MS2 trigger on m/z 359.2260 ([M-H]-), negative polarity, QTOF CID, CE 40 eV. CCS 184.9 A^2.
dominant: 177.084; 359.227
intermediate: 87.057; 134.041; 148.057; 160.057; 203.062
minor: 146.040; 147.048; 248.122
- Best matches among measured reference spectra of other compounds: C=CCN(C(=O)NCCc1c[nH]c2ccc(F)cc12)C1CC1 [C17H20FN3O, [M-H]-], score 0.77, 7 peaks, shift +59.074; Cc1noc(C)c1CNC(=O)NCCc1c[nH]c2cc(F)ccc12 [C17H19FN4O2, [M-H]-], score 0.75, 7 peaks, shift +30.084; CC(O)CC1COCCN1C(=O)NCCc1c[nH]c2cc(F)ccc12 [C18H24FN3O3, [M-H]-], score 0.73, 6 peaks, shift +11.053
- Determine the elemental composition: C20H29FN4O
- Write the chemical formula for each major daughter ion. 248.122 C13H15FN3O-, 203.062 C11H8FN2O-, 177.084 C10H10FN2-, 160.057 C10H7FN-, 148.057 C9H7FN-, 146.040 C9H5FN-, 134.041 C8H5FN-, 87.057 C3H7N2O-
- Structure, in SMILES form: CCN(CCCN1CCCC1)C(=O)NCCc1c[nH]c2ccc(F)cc12
